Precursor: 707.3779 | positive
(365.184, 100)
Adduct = [2M+Na]+
Formula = C20H26N2O3
Fragments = 365.184 C20H26N2NaO3+
Instrument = Bruker timsTOF Pro 2
Collision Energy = 40 eV
Ccs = 263.6
